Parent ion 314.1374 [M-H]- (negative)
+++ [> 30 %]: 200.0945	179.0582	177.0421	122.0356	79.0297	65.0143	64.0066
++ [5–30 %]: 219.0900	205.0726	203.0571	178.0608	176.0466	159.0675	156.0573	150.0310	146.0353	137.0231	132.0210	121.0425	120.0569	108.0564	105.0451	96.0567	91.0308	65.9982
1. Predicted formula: C14H17N7O2
2. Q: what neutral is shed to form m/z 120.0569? C8H10N4O2
3. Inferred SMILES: Cc1nc2n(n1)CC(Nc1c(C#N)c(=O)n(C)c(=O)n1C)CC2
4. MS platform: Bruker timsTOF Pro 2
5. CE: 60 eV
6. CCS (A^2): 174.4
